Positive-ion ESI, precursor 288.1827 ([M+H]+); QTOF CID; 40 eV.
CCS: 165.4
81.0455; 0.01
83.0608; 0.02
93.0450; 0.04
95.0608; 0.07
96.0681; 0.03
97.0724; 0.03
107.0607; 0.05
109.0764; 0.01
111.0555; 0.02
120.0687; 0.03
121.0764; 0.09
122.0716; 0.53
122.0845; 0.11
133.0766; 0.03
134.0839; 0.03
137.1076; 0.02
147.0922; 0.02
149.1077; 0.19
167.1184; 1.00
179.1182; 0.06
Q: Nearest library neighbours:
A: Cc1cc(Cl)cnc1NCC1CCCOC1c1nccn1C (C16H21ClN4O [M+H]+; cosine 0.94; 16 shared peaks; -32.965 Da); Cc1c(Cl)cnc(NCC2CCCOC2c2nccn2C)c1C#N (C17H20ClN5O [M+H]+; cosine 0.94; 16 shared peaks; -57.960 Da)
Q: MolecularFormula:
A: C15H21N5O
Q: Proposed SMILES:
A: Cc1cnc(NCC2CCCOC2c2nccn2C)nc1
